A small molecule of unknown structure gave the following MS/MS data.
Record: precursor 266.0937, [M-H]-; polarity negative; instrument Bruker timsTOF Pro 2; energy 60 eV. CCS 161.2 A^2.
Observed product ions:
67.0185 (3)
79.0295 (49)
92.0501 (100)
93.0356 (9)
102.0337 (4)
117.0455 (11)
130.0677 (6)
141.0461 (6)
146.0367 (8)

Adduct [M-H]- -> M = 266.0937 + 1.0073 = 267.1010 Da
Elemental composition C15H13N3O2 (+0.7 ppm, RDBE 11), picked from 21 formulas within 10 ppm.
Main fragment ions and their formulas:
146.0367 C7H4N3O-, loss of C8H8O
141.0461 C9H5N2-, loss of C6H7NO2
79.0295 C4H3N2-, loss of C11H9NO2
67.0185 C4H3O-, loss of C11H9N3O
This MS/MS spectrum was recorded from O=C(Nc1c(C)cnn1-c1ccccc1)c1ccoc1, which has the formula C15H13N3O2.
